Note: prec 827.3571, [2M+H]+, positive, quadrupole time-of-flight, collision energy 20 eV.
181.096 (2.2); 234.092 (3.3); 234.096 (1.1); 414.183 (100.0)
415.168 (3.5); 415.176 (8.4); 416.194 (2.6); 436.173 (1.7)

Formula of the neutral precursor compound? C25H23N3O3
Which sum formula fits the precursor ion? C50H47N6O6+
Main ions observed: 234.092 C16H12NO+
Annotated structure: O=C(c1ccco1)N1CCN(C(=O)c2cc3ccccc3n2Cc2ccccc2)CC1
